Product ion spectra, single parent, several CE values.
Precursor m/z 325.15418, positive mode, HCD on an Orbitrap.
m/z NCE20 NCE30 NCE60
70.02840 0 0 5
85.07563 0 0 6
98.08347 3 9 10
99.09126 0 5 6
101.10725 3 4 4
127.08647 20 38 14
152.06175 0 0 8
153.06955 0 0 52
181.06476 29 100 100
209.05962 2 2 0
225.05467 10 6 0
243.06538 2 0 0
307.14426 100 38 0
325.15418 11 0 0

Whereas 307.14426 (C19H19N2O2+) is the most intense fragment under gentle conditions, 181.06476 (C13H9O+) prevails under harsh ones.
Precursor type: [M+H]+. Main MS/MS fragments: 307.14426 C19H19N2O2+, 225.05467 C14H9O3+, 181.06476 C13H9O+, 153.06955 C12H9+, 127.08647 C6H11N2O+, 98.08347 C5H10N2+. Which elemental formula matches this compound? C19H20N2O3. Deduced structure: CN1CCN(C(=O)c2ccccc2-c2ccccc2C(=O)O)CC1.
